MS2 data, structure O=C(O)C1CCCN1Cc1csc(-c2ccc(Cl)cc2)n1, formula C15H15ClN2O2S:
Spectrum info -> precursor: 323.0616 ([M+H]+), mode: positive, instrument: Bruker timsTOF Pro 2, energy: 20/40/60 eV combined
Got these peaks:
>30%: [207.999 [C10H7ClNS+], 277.057 [C14H14ClN2S+], 323.063 [C15H16ClN2O2S+]]
5-30%: [70.996, 138.011]
CCS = 173.3
